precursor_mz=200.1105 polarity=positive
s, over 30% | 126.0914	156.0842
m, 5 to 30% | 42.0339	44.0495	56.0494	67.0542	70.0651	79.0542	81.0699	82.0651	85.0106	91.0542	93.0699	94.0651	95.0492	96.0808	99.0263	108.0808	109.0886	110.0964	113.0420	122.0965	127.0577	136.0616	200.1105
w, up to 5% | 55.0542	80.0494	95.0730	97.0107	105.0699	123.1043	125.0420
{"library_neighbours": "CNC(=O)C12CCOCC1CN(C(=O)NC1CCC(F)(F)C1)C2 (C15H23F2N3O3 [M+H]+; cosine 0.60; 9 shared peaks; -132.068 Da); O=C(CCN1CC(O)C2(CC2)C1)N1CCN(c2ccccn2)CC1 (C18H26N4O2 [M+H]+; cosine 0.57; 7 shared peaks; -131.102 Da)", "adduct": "[M+H]+", "formula": "C10H17NOS", "fragments": "156.0842 C8H14NS+, 126.0914 C7H12NO+, 93.0699 C7H9+, 79.0542 C6H7+, 44.0495 C2H6N+", "groups": "tertiary amine; thioether; piperidine", "smiles": "CC1OC2(CS1)CN1CCC2CC1", "name": "Cevimeline", "instrument": "Orbitrap ID-X", "collision_energy": "NCE 60"}
